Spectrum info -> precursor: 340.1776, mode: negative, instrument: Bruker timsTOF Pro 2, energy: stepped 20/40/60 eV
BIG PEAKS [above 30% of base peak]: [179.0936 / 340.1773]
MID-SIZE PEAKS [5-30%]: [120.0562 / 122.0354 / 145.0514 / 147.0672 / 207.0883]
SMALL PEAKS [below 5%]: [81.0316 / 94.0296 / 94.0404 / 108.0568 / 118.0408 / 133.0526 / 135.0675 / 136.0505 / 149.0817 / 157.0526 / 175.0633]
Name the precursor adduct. [M-H]-. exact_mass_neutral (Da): 341.1852. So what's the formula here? C18H23N5O2. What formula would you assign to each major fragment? 207.0883 C9H11N4O2-, 179.0936 C8H11N4O-, 147.0672 C7H7N4-, 145.0514 C7H5N4-, 120.0562 C6H6N3-. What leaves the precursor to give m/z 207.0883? C9H11N. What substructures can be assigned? amide, methoxy, tertiary amine, benzene ring, pyrrolidine. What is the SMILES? c1(C2CC(OC)CN2CC(=O)N2CCc3ccccc3C2)ncn[nH]1.
